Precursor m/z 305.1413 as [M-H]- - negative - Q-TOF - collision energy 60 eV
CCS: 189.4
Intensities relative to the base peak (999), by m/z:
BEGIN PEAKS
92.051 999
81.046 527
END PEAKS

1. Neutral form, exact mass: 306.1481
2. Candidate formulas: C18H18N4O (+1.7 ppm), C14H26O5S (-5.0 ppm), C9H21F3N4O4 (-9.5 ppm); 28 CHNOPSFCl formulas within 10 ppm
3. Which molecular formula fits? C18H18N4O
4. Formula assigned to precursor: C18H17N4O-
5. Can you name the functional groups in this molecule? amide; aniline nitrogen; benzene ring; pyrazole
6. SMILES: Cc1[nH]ncc1C(=O)Nc1ccc(CNc2ccccc2)cc1
7. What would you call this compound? 5-methyl-N-{4-[(phenylamino)methyl]phenyl}-1H-pyrazole-4-carboxamide
